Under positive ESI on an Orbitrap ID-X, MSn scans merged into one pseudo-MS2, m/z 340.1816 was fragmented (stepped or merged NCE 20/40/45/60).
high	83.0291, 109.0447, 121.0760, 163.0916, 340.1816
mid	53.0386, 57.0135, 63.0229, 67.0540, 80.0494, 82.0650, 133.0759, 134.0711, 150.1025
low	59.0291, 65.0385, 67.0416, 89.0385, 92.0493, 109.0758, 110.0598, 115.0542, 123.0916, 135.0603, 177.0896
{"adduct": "[M+H]+", "neutral_mass": "339.1747", "formula": "C20H22FN3O", "fragments": "163.0916 C11H12F+; 150.1025 C8H12N3+; 121.0760 C7H9N2+; 109.0447 C7H6F+; 67.0540 C5H7+", "diagnostic_ions": "109.0447 = fluorobenzyl", "smiles": "Cc1ncc2c(n1)CCN(C(=O)C1(c3cccc(F)c3)CCCC1)C2"}
